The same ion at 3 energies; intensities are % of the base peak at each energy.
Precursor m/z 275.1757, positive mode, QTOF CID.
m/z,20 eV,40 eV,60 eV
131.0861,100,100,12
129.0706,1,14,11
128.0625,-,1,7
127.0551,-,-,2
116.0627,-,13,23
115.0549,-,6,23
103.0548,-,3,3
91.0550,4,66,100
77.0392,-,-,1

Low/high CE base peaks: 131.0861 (C10H11+) / 91.0550 (C7H7+).
adduct	[M+H]+
fragments	131.0861 C10H11+, 129.0706 C10H9+, 116.0627 C9H8+, 115.0549 C9H7+, 91.0550 C7H7+
formula	C16H22N2O2
smiles	CC(=Cc1ccccc1)CN1CCOC(C)C1C(N)=O
